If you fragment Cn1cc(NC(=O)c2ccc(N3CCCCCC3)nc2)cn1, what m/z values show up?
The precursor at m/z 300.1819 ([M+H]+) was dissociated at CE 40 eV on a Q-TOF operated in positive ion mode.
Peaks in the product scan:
# m/z, Relative [%], Ion
230.104, 100, C11H12N5O+
121.040, 93, C6H5N2O+
300.182, 84, C16H22N5O+
203.118, 69, C12H15N2O+
133.040, 60, C7H5N2O+
218.104, 33, C10H12N5O+
298.166, 21, 
